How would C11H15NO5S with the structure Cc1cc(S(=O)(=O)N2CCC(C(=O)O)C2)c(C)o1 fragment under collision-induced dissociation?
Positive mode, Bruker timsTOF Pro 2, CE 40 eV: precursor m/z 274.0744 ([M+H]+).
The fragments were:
Major, 30-100%: 111.044 176.108 164.107
Moderate, 5-30%: 159.011 [C6H7O3S+] 65.038 [C5H5+] 67.054 [C5H7+] 134.096 95.049 [C6H7O+] 120.081 133.088 70.065 [C4H8N+] 148.112
Collision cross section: 154.2
